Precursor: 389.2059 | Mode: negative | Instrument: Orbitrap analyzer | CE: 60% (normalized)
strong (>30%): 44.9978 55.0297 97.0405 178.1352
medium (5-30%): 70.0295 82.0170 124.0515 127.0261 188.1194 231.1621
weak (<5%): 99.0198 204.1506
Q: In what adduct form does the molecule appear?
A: [M+HCOO]-
Q: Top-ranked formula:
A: C16H24N8O
Q: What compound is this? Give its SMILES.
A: Cc1nc(C2CCN(C)CC2)c2n1CCN(C(=O)Cn1cnnn1)C2
